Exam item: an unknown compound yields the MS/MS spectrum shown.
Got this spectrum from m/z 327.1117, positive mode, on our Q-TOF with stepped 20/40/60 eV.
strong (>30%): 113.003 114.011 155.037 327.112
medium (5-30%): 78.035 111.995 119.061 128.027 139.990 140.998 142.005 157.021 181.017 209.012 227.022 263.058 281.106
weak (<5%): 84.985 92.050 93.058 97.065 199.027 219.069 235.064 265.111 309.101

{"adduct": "[M+H]+", "precursor_ion": "C15H20ClN2O4+", "formula": "C15H19ClN2O4", "groups": "carboxylic acid, amide, pyridine, aryl chloride", "smiles": "CCOC1CC(NC(=O)c2ccncc2Cl)(C(=O)O)C1(C)C"}
